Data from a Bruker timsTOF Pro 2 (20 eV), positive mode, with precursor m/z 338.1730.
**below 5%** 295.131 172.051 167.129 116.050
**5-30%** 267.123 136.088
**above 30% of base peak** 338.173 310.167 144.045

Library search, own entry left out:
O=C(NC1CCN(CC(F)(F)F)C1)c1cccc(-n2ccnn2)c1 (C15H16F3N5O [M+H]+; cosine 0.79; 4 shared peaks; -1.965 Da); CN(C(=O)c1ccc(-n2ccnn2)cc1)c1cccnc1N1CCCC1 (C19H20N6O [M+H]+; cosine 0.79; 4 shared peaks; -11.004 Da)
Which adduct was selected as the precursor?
[M+H]+
Which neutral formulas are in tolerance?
C14H20FN7O2 (-1.6 ppm), C17H19N7O (+1.8 ppm), C13H27N3O5S (-4.2 ppm), C11H23F4N3O4 (+9.7 ppm); 39 CHNOPSFCl formulas within 10 ppm
Which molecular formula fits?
C17H19N7O
SMILES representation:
CN(Cc1nnc(C2CC2)n1C)C(=O)c1ccc(-n2ccnn2)cc1
